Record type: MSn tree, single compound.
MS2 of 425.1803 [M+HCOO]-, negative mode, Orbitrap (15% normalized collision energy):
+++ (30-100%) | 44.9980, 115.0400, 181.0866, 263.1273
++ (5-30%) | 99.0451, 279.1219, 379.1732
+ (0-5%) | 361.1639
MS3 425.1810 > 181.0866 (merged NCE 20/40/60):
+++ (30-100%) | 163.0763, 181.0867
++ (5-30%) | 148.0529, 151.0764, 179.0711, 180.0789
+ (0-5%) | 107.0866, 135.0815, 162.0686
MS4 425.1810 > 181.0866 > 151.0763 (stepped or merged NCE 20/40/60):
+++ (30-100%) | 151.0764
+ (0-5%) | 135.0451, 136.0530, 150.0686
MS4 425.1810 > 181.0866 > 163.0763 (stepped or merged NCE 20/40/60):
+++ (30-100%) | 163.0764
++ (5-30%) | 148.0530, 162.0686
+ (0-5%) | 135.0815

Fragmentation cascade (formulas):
C21H29O9- -(C11H16O6)-> C10H13O3- -(CH2O)-> C9H11O2-
C21H29O9- -(C11H16O6)-> C10H13O3- -(H2O)-> C10H11O2-
Question: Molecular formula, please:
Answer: C20H28O7
Question: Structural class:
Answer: Prenol lipids / Monoterpenoids
Question: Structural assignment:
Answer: CC=C(C)C(=O)OC1C=C(CO)C(=O)C(OC(=O)C(C)=CCO)C1C(C)C
